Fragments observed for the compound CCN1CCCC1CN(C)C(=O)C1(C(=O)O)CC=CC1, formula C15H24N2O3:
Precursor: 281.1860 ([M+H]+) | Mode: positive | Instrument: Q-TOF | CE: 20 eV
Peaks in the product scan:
Tall, >30%: 237.1967 / 281.1870
Medium, 5-30%: 112.1125 / 143.1550
